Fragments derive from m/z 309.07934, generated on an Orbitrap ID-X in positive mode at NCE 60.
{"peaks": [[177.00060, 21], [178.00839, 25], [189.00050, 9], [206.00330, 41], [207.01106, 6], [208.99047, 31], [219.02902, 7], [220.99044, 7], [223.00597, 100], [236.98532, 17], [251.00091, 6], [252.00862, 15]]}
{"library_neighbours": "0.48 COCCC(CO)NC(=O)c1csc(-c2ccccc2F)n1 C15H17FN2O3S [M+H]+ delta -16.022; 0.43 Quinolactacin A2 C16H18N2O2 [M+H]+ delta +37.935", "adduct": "[M+H]+", "formula": "C15H16O5S", "rdbe": "8", "class": "Organoheterocyclic compounds / Isothiochromenes", "smiles": "COc1ccc2cc(C(=O)OC(C)C)sc(=O)c2c1OC"}
